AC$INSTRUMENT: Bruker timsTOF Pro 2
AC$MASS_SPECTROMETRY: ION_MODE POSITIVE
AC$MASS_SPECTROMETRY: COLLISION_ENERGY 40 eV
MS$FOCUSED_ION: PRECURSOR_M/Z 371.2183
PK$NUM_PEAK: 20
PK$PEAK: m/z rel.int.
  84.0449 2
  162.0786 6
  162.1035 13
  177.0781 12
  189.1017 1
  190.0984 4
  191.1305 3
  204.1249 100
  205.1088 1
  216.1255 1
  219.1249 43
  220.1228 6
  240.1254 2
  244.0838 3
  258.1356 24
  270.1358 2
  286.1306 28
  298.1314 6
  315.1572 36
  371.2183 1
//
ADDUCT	[M+H]+
NEUTRAL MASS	370.2117
FORMULA	C19H26N6O2
FRAGMENTS	315.1572 C15H19N6O2+; 286.1306 C14H16N5O2+; 258.1356 C13H16N5O+; 219.1249 C11H15N4O+; 204.1249 C10H14N5+
SMILES	CC(C)c1cc(NC(=O)C2CC(=O)N(C(C)(C)C)C2)n(-c2ncccn2)n1
